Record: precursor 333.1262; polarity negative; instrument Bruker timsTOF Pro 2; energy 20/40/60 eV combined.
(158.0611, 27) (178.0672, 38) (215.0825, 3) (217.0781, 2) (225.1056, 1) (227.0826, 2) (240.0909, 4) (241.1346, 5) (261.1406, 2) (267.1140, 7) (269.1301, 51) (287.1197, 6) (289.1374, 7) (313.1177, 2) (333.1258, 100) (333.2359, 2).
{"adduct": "[M-H]-", "candidate_formulas": "C19H23ClO3 (-0.3 ppm), C17H19FN2O4 (+1.8 ppm), C15H16F2N6O (-5.7 ppm); 64 CHNOPSFCl formulas within 10 ppm", "formula": "C17H19FN2O4", "smiles": "C1CCCN(C(=O)c2cc(N3CCCC3=O)ccc2F)C1C(=O)O"}
